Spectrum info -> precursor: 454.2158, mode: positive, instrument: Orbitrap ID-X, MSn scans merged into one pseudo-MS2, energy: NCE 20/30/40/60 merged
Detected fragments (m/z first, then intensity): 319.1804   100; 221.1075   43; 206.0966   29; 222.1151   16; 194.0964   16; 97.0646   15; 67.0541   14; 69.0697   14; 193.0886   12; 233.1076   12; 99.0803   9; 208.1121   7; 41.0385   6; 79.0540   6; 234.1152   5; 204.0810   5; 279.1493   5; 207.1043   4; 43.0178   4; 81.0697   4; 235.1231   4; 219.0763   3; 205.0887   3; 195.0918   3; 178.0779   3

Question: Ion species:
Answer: [M+H]+
Question: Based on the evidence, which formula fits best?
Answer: C25H31N3O3S
Question: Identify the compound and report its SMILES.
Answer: O=S1(=O)CCN(Cc2cc(NCC3CCOCC3)c3[nH]c(-c4ccccc4)cc3c2)CC1
